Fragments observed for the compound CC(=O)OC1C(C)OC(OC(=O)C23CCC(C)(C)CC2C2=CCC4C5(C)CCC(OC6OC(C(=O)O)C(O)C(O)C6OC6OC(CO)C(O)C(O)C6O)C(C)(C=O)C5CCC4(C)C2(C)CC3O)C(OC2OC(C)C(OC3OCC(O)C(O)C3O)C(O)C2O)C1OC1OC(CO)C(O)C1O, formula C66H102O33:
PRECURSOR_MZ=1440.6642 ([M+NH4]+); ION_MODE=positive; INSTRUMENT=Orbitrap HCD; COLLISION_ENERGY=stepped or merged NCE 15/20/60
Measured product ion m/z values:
| m/z | rel. int. |
|---|---|
| 83.049 | 18 |
| 85.028 | 12 |
| 111.044 | 50 |
| 129.055 | 13 |
| 171.065 | 29 |
| 189.076 | 100 |
| 317.123 | 25 |
| 321.119 | 16 |
| 335.134 | 48 |
